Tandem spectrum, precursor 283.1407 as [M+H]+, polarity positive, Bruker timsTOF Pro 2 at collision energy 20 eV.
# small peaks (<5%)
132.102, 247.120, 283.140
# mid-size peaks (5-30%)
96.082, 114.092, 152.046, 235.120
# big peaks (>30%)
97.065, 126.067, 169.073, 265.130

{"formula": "C12H18N4O4", "name": "1-[(4-hydroxyoxan-4-yl)methyl]-3-(5-methoxypyrimidin-4-yl)urea", "smiles": "N(CC1(O)CCOCC1)C(=O)Nc1ncncc1OC"}
